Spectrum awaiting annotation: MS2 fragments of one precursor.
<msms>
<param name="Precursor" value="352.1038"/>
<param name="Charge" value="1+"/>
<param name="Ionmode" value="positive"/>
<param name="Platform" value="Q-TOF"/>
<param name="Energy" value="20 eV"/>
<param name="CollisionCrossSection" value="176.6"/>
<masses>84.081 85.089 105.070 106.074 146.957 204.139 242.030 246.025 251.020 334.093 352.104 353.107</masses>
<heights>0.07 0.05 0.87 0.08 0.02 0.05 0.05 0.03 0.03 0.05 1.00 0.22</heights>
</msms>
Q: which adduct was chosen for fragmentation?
[M+H]+
Best-fit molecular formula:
C17H21NO3S2
Translate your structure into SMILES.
Cc1ccccc1COC1CCN(S(=O)(=O)c2ccsc2)CC1
Exam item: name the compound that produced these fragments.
4-[(2-methylphenyl)methoxy]-1-(thiophene-3-sulfonyl)piperidine
